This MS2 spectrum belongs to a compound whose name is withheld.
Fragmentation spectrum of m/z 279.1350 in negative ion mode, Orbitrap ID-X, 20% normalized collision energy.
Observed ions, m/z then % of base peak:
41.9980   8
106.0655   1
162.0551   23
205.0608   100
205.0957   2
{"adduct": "[M-H]-", "formula": "C14H20N2O4", "smiles": "CC(C)(C)OC(=O)NC(Cc1cccc(N)c1)C(=O)O"}
